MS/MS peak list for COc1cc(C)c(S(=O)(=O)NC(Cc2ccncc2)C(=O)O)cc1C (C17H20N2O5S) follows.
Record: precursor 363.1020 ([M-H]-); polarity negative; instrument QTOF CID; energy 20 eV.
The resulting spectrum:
abundant, >30%: m/z 199.0434 [C9H11O3S-] / 363.1021 [C17H19N2O5S-] / 148.0406 [C8H6NO2-]
less abundant, 5-30%: m/z 214.0548 [C9H12NO3S-] / 104.0513 [C7H6N-]
